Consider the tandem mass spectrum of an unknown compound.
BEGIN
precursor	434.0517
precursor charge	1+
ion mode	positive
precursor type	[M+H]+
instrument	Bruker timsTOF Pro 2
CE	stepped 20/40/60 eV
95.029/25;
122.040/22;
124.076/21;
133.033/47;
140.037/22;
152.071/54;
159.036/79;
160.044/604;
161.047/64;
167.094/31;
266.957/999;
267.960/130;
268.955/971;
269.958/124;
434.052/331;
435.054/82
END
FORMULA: C19H17BrFN3O3
SMILES: c1c(NC(=O)c2nn(-c3ccccc3F)cc2Br)c(C)cc(OC)c1OC
